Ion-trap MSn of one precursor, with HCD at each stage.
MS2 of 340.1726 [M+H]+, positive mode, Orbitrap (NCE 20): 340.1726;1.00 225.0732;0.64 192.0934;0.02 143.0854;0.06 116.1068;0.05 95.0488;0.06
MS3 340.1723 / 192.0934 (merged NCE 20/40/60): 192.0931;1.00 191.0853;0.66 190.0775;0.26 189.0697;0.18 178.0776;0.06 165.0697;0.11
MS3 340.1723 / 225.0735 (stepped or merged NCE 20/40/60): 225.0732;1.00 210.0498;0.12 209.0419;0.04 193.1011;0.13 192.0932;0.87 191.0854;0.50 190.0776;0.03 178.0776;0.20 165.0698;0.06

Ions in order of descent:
C21H26NOS+, minus C6H14NOS gives C15H12+
C21H26NOS+, minus C6H13NO gives C15H13S+
Formula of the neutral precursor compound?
C21H25NOS
SMILES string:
Cc1ccc2c(c1)C(OC1CCN(C)CC1)c1ccccc1CS2
